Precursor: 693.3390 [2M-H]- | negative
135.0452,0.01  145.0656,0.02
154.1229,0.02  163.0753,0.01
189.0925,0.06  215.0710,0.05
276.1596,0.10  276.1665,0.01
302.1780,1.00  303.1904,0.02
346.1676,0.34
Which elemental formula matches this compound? C19H25NO5
Which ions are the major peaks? 346.1676 C19H24NO5-, 302.1780 C18H24NO3-, 276.1596 C16H22NO3-, 215.0710 C13H11O3-, 189.0925 C12H13O2-
Structure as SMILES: CC(C)(C)CN1C(=O)CCC(C(=O)O)C1c1cccc2c1OCCO2
Which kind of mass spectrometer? Bruker timsTOF Pro 2
Which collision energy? 60 eV
CCS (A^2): 259.8
